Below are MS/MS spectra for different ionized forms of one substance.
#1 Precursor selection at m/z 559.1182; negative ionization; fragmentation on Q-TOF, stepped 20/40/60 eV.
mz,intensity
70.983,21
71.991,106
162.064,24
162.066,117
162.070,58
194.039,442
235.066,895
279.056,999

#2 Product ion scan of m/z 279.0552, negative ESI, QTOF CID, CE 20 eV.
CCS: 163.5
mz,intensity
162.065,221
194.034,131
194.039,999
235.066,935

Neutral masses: 280.0627 from 559.1182 as [2M-H]-, 280.0625 from 279.0552 as [M-H]-.
{"formula": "C11H12N4O3S", "fragments": "from the [M-H]- precursor, 235.066 C10H11N4OS-", "smiles": "Cc1cc(C(=O)NCc2nc(C(=O)O)cs2)n(C)n1"}
